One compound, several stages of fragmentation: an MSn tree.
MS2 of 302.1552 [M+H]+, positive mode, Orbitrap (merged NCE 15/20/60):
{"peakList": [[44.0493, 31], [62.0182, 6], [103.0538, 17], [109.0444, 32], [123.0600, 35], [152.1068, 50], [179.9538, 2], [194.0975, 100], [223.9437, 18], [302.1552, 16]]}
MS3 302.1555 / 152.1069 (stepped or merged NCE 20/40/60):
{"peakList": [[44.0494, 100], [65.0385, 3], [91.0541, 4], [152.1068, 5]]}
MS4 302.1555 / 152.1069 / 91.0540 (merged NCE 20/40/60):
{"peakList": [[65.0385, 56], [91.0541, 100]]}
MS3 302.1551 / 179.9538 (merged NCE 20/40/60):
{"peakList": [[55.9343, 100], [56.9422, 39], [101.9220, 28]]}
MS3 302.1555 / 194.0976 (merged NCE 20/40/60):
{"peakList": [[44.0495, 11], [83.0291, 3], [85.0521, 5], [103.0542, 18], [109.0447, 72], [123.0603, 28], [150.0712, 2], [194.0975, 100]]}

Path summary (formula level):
C18H21FNO2+, minus C9H7FO gives C9H14NO+, minus C2H7NO gives C7H7+
C18H21FNO2+, minus C7H8O gives C11H13FNO+
- Proposed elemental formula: C18H20FNO2
- Any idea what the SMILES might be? Cc1ccc(OCCNC(=O)CCc2ccccc2F)cc1
